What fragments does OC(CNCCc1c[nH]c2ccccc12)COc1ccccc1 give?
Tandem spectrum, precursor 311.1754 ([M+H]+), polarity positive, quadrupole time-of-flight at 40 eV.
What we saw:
115.0550 : 3, 117.0706 : 8, 127.0547 : 4, 132.0812 : 3, 143.0736 : 7, 144.0814 : 100
Ion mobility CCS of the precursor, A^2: 170.2
